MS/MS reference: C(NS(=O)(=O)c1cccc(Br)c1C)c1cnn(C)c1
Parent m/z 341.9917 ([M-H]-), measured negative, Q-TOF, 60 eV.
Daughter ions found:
**strong (30-100%)** 78.920
**medium (5-30%)** 63.963,77.967,78.973
**weak (0-5%)** 64.970,122.990,138.012
Collision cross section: 166.9
